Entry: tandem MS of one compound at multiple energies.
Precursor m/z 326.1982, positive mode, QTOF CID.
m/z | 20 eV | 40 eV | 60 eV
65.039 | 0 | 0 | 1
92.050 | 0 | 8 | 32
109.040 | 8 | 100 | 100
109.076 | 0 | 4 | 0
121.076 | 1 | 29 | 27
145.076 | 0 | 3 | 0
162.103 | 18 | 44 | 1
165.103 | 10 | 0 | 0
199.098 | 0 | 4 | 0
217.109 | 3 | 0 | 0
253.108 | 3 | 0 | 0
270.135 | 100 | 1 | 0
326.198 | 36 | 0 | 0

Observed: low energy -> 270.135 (C14H16N5O+) base peak; high energy -> 109.040 (C5H5N2O+) base peak.
State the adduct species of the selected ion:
[M+H]+
Write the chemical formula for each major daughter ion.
270.135 C14H16N5O+; 162.103 C9H12N3+; 121.076 C7H9N2+; 109.040 C5H5N2O+; 92.050 C6H6N+
Give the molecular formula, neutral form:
C18H23N5O
In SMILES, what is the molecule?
Cc1cc(C(=O)N(CCC#N)Cc2ccccn2)nn1C(C)(C)C
